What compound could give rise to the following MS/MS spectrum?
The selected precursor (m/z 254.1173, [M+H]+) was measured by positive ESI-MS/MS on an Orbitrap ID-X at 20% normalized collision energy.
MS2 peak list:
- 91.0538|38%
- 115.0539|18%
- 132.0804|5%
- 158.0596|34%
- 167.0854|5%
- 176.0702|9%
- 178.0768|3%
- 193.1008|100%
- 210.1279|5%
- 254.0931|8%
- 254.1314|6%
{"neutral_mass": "253.1103", "precursor_ion": "C16H16NO2+", "formula": "C16H15NO2", "smiles": "O=C1NC(C(c2ccccc2)c2ccccc2)CO1"}
